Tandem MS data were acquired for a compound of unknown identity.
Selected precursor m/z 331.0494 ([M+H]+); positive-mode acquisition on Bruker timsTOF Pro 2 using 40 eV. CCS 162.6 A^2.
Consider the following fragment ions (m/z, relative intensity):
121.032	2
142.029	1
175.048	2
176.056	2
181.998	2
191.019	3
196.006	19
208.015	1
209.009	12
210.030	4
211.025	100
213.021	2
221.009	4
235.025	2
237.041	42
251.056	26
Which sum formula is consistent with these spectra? C11H14ClF3N2O2S
Predicted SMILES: CC(CS(C)(=O)=O)N(C)c1ncc(C(F)(F)F)cc1Cl
